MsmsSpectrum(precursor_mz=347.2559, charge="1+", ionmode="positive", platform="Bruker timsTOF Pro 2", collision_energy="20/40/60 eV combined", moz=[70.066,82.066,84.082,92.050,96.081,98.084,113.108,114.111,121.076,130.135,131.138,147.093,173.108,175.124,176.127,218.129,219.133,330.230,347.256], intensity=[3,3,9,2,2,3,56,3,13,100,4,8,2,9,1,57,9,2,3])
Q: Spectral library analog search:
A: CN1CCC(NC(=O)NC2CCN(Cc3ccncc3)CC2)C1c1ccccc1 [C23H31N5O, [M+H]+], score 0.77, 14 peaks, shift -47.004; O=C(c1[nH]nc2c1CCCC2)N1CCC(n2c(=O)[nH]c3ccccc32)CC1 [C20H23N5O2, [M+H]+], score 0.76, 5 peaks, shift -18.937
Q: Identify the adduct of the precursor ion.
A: [M+H]+
Q: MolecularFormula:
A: C18H30N6O
Q: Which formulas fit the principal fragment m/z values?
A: 218.129 C12H16N3O+, 175.124 C11H15N2+, 147.093 C9H11N2+, 130.135 C6H16N3+, 121.076 C7H9N2+, 113.108 C6H13N2+, 84.082 C5H10N+, 70.066 C4H8N+
Q: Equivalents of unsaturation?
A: 7
Q: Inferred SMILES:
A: Cc1ccc(N2CCC(NC(=O)N3CCN(C)CC3CN)CC2)nc1
